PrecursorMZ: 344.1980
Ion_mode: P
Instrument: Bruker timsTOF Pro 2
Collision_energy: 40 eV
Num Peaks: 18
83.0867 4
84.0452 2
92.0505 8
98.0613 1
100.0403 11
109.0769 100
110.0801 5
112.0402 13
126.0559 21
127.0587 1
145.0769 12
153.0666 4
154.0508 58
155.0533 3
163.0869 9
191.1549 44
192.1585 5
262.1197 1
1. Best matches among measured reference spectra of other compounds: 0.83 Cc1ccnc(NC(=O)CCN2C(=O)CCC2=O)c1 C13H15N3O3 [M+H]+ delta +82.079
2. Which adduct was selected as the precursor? [M+H]+
3. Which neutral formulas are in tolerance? C19H25N3O3 (+3.3 ppm), C11H29N5O5S (+5.2 ppm), C13H26N7O2P (+6.3 ppm), C9H29N9OS2 (-8.5 ppm), C12H30FN5OS2 (+9.2 ppm); 39 CHNOPSFCl formulas within 10 ppm
4. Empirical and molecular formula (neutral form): C19H25N3O3
5. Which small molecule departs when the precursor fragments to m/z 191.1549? C7H7NO3
6. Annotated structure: Cc1ccc(N(C(=O)CCN2C(=O)CCC2=O)C2CCCCC2)nc1
7. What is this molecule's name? N-cyclohexyl-3-(2,5-dioxopyrrolidin-1-yl)-N-(5-methylpyridin-2-yl)propanamide
